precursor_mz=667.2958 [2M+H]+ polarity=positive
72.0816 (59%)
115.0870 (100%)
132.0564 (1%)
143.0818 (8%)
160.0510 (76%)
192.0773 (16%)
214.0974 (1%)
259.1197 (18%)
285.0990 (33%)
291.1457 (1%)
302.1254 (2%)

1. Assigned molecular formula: C15H19N5O4
2. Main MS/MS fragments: 285.0990 C14H13N4O3+; 259.1197 C13H15N4O2+; 192.0773 C9H10N3O2+; 160.0510 C8H6N3O+; 143.0818 C6H11N2O2+; 115.0870 C5H11N2O+; 72.0816 C4H10N+
3. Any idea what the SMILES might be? O(C)C(=O)c1n[nH]c2ccc(NC(=O)C(CCC)NC(N)=O)cc12
4. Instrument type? Bruker timsTOF Pro 2
5. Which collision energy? 60 eV
6. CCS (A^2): 251.5
